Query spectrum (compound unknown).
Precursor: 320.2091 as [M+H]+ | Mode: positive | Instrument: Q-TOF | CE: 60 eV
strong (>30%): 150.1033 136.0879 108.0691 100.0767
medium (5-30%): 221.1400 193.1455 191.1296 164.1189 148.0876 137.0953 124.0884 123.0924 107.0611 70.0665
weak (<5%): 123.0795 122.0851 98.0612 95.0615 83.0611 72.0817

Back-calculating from [M+H]+, 320.2091 - 1.0073 yields a neutral mass of 319.2018 Da.
12 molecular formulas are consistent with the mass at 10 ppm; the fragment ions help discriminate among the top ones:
C13H26FN5O3 -0.5 ppm, 59%
C14H30N3O3P -2.1 ppm, 62%
C16H25N5O2 +3.1 ppm, 100%
C11H23F2N9 -8.2 ppm, 63%
C21H25N3 -9.5 ppm, 61%
Flag: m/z 100.0767 has no C11H23F2N9-derived formula; C16H25N5O2 gives C5H10NO+.
Fragment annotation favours C16H25N5O2, with a +3.1 ppm error and RDBE of 7.
Identify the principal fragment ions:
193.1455 C10H17N4+, loss of C6H9NO2
150.1033 C8H12N3+, loss of C8H14N2O2
136.0879 C7H10N3+, loss of C9H16N2O2
108.0691 C6H8N2+, loss of C10H18N3O2
100.0767 C5H10NO+, loss of C11H16N4O; methylene-morpholinium
Fragment-to-structure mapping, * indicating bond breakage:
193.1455 *N1CCN(c2cc(C)nc(C)n2)CC1
108.0691 *c1cc(C)nc(C)n1
100.0767 *CN1CCOCC1
Annotation: Cc1cc(N2CCN(C(=O)CN3CCOCC3)CC2)nc(C)n1, C16H25N5O2
